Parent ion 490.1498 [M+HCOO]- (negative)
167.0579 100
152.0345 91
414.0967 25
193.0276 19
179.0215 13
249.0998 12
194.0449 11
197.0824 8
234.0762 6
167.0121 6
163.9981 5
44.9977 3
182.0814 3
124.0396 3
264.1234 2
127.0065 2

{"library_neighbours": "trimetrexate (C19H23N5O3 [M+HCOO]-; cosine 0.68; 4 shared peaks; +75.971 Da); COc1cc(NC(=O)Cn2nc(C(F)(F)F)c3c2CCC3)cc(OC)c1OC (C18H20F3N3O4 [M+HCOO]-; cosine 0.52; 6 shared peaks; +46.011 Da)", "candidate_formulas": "C21H24ClN5O4 (-0.2 ppm), C12H25F6N7S2 (-0.2 ppm), C22H20ClN9 (-3.2 ppm), C11H25Cl2F4N9O (+4.7 ppm); 102 CHNOPSFCl formulas within 5 ppm", "formula": "C21H24ClN5O4", "smiles": "COc1cc(NC(=O)C2CCCN(c3nnc4ccc(Cl)cn34)C2)cc(OC)c1OC", "name": "1-{6-CHLORO-[1,2,4]TRIAZOLO[4,3-A]PYRIDIN-3-YL}-N-(3,4,5-TRIMETHOXYPHENYL)PIPERIDINE-3-CARBOXAMIDE", "instrument": "Orbitrap ID-X", "collision_energy": "NCE 60%"}
